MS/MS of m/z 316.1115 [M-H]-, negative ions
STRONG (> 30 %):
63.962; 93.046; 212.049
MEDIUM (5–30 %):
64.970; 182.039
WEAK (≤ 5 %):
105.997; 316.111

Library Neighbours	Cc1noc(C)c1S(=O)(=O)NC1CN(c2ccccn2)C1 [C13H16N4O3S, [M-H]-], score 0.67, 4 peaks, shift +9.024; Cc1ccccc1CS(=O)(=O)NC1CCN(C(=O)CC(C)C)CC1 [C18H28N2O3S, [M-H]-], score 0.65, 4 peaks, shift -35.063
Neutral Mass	317.1198
Formula	C16H19N3O2S
Fragments	212.049 C8H10N3O2S-; 182.039 C7H8N3OS-; 105.997 C2H4NO2S-; 93.046 C5H5N2-; 64.970 HO2S-; 63.962 O2S-
Smiles	C1(NS(=O)(=O)CCc2ccccc2)CN(c2ccccn2)C1
Instrument	Orbitrap ID-X, MSn scans merged into one pseudo-MS2
Collision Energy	stepped or merged NCE 15/20/40/60
